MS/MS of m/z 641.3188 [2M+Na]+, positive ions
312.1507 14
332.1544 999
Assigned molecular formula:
C16H21F2N3O
Annotate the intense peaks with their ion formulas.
332.1544 C16H21F2N3NaO+
MS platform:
Bruker timsTOF Pro 2
Which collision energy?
stepped 20/40/60 eV
CCS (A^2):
254.7
